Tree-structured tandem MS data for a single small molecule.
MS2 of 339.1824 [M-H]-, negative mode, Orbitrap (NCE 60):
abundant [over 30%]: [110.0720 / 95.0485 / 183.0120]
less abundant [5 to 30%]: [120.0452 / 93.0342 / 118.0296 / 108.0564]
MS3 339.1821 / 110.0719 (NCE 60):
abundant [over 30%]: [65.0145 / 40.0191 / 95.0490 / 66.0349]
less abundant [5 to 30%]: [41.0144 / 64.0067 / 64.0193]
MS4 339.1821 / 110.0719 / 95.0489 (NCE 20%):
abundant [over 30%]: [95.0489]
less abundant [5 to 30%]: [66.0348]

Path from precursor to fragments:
C19H23N4O2-, minus C14H15NO2 gives C5H8N3-, minus CH3 gives C4H5N3-
Best-fit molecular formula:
C19H24N4O2
Connectivity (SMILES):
Cc1cc(NC(=O)NC2CC3(CCCC3)Oc3ccccc32)n(C)n1
Compound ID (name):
1-{3,4-dihydrospiro[1-benzopyran-2,1'-cyclopentan]-4-yl}-3-(1,3-dimethyl-1H-pyrazol-5-yl)urea
